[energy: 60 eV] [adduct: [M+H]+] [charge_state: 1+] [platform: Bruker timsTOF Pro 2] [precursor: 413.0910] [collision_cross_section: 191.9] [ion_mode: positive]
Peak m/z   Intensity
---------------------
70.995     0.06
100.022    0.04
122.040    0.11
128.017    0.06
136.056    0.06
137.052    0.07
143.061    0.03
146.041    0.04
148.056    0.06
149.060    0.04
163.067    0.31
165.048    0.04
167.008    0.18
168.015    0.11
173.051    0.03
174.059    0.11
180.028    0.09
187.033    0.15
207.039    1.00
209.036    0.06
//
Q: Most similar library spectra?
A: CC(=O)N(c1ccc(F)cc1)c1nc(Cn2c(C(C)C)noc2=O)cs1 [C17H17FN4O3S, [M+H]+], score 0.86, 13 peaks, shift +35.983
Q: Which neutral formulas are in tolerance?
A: C20H17FN4OS2 (+2.3 ppm), C17H27ClFO2PS2 (-6.2 ppm), C14H22FN2O7PS (-7.8 ppm), C12H16F3N6O5P (-8.4 ppm); 258 CHNOPSFCl formulas within 10 ppm
Q: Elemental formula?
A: C20H17FN4OS2
Q: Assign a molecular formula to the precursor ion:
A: C20H18FN4OS2+
Q: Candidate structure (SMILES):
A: CC(=O)N(c1nc(CSc2nc(C)cc(C)c2C#N)cs1)c1ccccc1F
